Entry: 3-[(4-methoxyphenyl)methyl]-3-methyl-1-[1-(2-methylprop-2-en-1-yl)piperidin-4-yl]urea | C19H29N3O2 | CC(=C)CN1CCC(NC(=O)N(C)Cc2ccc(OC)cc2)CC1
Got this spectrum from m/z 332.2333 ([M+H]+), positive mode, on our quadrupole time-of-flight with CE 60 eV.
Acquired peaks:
125.071 38
121.065 999
106.041 29
91.055 124
84.081 24
82.065 40
78.046 107
77.039 144
CCS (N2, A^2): 183.0
